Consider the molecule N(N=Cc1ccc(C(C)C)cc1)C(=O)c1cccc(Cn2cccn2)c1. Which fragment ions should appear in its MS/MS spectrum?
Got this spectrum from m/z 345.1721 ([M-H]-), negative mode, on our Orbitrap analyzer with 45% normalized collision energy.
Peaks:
strong (>30%): 345.1725 [C21H21N4O-] 317.1659 182.0718 [C11H8N3-] 159.0808 67.0296 [C3H3N2-] 41.9980 [CNO-]
medium (5-30%): 200.0824 [C11H10N3O-] 157.0764 [C10H9N2-]
